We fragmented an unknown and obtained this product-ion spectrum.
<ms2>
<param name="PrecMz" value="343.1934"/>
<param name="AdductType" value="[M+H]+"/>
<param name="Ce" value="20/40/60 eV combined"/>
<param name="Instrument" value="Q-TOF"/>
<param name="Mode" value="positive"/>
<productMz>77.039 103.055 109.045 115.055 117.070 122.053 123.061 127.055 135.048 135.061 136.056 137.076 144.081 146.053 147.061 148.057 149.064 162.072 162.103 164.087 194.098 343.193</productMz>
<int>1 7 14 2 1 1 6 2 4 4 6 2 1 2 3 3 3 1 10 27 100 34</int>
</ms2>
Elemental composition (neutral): C19H23FN4O. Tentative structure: Fc1cccc(C2CN(Cc3nnc(C4CC4)n3C3CC3)CCO2)c1. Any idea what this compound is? 4-[(4,5-dicyclopropyl-4H-1,2,4-triazol-3-yl)methyl]-2-(3-fluorophenyl)morpholine.
